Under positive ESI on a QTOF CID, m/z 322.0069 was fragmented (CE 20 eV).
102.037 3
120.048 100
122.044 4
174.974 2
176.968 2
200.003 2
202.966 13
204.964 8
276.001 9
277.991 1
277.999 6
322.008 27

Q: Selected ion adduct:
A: [M+H]+
Q: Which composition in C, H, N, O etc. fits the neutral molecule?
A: C12H13Cl2NO3S
Q: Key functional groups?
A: carboxylic acid, tertiary amine, benzene ring, aryl chloride
Q: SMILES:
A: C1CS(=O)CCN1C(C(=O)O)c1ccc(Cl)c(Cl)c1
